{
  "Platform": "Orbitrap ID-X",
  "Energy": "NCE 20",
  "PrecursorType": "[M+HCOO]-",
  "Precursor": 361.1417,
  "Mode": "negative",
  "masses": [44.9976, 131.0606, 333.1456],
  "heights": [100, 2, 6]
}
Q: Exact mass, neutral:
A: 316.1436
Q: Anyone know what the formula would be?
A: C18H16N6
Q: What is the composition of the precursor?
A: C19H17N6O2-
Q: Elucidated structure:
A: n1(C2CN(c3ncnc4ncccc34)C2)c(C)nc2ccccc21
